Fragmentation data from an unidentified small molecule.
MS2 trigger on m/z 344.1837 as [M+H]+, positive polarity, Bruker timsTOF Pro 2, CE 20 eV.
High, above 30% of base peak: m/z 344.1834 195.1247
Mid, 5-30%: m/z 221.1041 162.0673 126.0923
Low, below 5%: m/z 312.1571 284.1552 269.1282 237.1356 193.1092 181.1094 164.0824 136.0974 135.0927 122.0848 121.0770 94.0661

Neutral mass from [M+H]+: 344.1837 - 1.0073 = 343.1764 Da.
41 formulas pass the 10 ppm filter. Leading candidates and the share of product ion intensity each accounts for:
C13H22FN7O3 -1.1 ppm, 100%
C16H21N7O2 +2.2 ppm, 100%
C14H26N5O3P -2.6 ppm, 98%
C13H25N7O2S -7.6 ppm, 97%
Result: C16H21N7O2 (+2.2 ppm, RDBE 10). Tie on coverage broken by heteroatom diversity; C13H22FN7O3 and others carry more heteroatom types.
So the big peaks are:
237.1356 C11H17N4O2+, loss of C5H5N3
221.1041 C10H13N4O2+, loss of C6H9N3
195.1247 C9H15N4O+, loss of C7H7N3O
193.1092 C9H13N4O+, loss of C7H9N3O
162.0673 C8H8N3O+, loss of C8H14N4O
Correct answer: COC1CN(Cc2cc(-c3cnn(C)c3)no2)CC1c1cn(C)nn1 with formula C16H21N7O2
